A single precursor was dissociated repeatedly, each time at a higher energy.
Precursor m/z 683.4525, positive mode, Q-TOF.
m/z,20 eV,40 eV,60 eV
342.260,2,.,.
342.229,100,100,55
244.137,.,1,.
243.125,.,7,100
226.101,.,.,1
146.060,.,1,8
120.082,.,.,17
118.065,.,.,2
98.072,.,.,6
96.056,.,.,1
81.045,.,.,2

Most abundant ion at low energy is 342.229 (C19H28N5O+); at high energy it is 243.125 (C13H15N4O+).
Question: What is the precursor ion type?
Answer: [2M+H]+
Question: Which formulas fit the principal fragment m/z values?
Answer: 342.229 C19H28N5O+, 243.125 C13H15N4O+, 120.082 C8H10N+
Question: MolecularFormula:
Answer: C19H27N5O
Question: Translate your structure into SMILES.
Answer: CC1CCCN(Cc2ccc(CNC(=O)Nc3cnn(C)c3)cc2)C1
